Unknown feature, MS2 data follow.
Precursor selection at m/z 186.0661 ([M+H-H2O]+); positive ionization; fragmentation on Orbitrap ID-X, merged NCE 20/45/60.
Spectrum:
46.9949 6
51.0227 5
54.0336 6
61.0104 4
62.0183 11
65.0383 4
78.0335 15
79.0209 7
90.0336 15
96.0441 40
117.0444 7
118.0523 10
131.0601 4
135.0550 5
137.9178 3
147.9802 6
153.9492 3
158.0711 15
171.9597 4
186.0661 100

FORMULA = C10H9N3O2
SMILES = Cc1cc(C(=O)O)nn1-c1ccccn1
